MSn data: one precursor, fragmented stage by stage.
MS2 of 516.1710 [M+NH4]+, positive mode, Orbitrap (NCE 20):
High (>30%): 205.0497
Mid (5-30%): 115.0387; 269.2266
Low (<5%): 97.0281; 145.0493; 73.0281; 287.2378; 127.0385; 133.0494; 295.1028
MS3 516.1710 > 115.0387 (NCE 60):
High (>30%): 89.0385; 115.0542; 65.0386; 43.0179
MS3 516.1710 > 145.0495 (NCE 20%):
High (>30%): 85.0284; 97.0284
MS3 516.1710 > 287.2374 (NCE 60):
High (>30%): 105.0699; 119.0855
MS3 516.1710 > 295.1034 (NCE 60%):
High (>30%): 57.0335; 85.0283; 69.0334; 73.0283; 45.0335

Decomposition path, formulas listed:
C22H30NO13+ -(C17H23NO10)-> C5H7O3+
C22H30NO13+ -(C16H21NO9)-> C6H9O4+
C22H30NO13+ -(C11H11NO4)-> C11H19O9+
- What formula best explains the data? C22H26O13
- Any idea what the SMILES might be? O=C(O)c1cc(OC2OC(COC3OCC(O)C(O)C3O)C(O)C(O)C2O)c2ccccc2c1O
